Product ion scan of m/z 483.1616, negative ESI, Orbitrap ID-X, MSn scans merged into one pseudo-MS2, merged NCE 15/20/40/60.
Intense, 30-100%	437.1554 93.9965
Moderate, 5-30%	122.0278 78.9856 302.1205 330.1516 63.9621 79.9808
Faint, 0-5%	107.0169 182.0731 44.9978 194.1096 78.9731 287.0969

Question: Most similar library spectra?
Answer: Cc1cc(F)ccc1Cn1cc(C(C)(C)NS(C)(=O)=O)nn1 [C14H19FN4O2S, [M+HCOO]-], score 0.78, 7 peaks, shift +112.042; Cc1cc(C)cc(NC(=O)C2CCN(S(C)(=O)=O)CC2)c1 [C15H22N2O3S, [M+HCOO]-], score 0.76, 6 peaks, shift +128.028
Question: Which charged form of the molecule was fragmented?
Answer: [M+HCOO]-
Question: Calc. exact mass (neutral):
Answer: 438.1647
Question: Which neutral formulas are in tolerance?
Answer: C10H23F4N10O3P (+1.3 ppm), C21H30N2O4S2 (-3.0 ppm), C16H34Cl2FN2O4P (+3.8 ppm); 113 CHNOPSFCl formulas within 5 ppm
Question: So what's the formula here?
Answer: C21H30N2O4S2
Question: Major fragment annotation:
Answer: 437.1554 C21H29N2O4S2-; 122.0278 C3H8NO2S-; 93.9965 CH4NO2S-
Question: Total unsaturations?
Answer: 8
Question: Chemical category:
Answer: Benzenoids > Benzene and substituted derivatives > Biphenyls and derivatives
Question: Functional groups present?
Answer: sulfonamide, benzene ring
Question: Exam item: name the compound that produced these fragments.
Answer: Mibampator
Question: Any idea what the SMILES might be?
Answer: CC(CNS(=O)(=O)C(C)C)c1ccc(-c2ccc(CCNS(C)(=O)=O)cc2)cc1
